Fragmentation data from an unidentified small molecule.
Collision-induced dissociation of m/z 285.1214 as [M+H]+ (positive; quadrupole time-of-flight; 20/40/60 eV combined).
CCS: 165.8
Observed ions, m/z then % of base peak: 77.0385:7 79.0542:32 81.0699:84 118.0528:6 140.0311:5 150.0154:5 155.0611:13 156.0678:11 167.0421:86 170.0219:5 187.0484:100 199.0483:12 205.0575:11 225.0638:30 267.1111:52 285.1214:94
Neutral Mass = 284.1136
Precursor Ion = C14H16F3N2O+
Fragments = 267.1111 C14H14F3N2+; 225.0638 C11H8F3N2+; 205.0575 C11H7F2N2+; 199.0483 C9H6F3N2+; 187.0484 C8H6F3N2+; 167.0421 C8H5F2N2+; 81.0699 C6H9+; 79.0542 C6H7+
Neutral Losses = H2O (water) to 267.1111
Diagnostic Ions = 77.0385 = phenyl
Formula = C14H15F3N2O
Rdbe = 7
Groups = alcohol, aniline nitrogen, nitrile, benzene ring, trifluoromethyl
Smiles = N#Cc1ccc(NC2CCCC(O)C2)cc1C(F)(F)F
